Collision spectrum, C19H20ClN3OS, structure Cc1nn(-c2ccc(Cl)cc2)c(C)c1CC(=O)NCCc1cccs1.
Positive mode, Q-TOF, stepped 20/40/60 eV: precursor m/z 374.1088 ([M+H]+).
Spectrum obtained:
77.0388:6[C6H5+] 111.0266:52[C6H7S+] 115.0545:4 143.0733:12 144.0807:6 152.0266:6 178.0422:14 183.0920:6[C12H11N2+] 205.0502:4 219.0688:83[C12H12ClN2+] 247.0633:7[C13H12ClN2O+] 264.0900:10[C13H15ClN3O+] 374.1096:100[C19H21ClN3OS+]
Collision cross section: 194.0
